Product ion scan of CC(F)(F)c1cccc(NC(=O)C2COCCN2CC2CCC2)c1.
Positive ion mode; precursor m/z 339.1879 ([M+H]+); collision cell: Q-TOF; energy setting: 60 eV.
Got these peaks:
# HIGH
86.061 [C4H8NO+]
# MID
69.070 [C5H9+], 154.123 [C9H16NO+], 155.060 [C10H7N2+], 189.022 [C10H4FNO2+], 190.027, 191.019 [C10H3F2NO+]
# LOW
167.061, 180.056, 181.063, 193.063, 194.070, 202.029, 204.026, 217.022
CCS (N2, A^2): 182.0
